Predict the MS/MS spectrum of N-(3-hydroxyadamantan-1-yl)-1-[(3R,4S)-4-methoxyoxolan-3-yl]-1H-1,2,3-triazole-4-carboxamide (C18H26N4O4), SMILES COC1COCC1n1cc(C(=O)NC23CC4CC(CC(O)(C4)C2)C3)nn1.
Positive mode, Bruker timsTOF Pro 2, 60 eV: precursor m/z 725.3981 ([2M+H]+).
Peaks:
DOMINANT [above 30% of base peak] at m/z 213.0986 [C8H13N4O3+].
INTERMEDIATE [5-30%] at m/z 151.1122 [C10H15O+]; 196.0724 [C8H10N3O3+].
MINOR [below 5%] at m/z 69.0335 [C4H5O+]; 101.0598 [C5H9O2+]; 168.0666; 185.0928.
